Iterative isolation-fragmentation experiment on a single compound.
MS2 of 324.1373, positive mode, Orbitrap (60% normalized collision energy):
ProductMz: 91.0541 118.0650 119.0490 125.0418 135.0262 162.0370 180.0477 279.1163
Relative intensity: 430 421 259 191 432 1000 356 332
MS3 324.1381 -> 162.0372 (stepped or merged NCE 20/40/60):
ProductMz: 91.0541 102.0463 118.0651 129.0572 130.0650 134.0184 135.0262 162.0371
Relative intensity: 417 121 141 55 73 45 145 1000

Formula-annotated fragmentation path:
C15H22N3O3S+ -(C6H14N2O3)-> C9H8NS+
{"adduct": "[M+H]+", "formula": "C15H21N3O3S", "smiles": "NC(=O)C1(O)CCN(C(=O)c2scnc2C2CCCC2)CC1"}
